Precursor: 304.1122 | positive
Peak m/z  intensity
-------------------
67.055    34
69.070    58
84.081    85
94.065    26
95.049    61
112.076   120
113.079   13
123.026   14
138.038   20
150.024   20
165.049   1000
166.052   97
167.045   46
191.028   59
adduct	[M+H]+
candidate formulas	C10H12F3N7O (-2.0 ppm), C15H17N3O2S (+2.6 ppm), C10H18ClN7S (+5.4 ppm); 44 CHNOPSFCl formulas within 10 ppm
formula	C15H17N3O2S
smiles	Cc1ccc2nc(NC(=O)C3CCCCC(=O)N3)sc2c1
name	N-(6-methyl-1,3-benzothiazol-2-yl)-7-oxoazepane-2-carboxamide
instrument	Bruker timsTOF Pro 2
collision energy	40 eV
ccs	172.9
